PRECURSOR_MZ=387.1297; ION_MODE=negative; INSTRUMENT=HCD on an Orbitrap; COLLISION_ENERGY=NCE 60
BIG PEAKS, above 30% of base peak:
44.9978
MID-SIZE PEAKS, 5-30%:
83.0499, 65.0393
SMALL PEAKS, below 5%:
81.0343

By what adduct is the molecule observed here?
[M+HCOO]-
Which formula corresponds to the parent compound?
C16H22O8
Connectivity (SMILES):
CC(=O)OC(C)C(C=CC(O)C(O)C1CC=CC(=O)O1)OC(C)=O
